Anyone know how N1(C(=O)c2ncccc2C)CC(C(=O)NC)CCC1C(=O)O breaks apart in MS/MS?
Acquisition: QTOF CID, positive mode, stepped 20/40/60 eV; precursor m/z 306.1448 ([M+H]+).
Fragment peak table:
m/z = 82.066, rel = 0.02
m/z = 92.050, rel = 0.50
m/z = 110.061, rel = 0.04
m/z = 120.045, rel = 0.06
m/z = 123.093, rel = 0.04
m/z = 124.077, rel = 0.07
m/z = 141.103, rel = 0.12
m/z = 169.098, rel = 0.08
m/z = 260.141, rel = 1.00
m/z = 288.135, rel = 0.06
m/z = 306.146, rel = 0.08
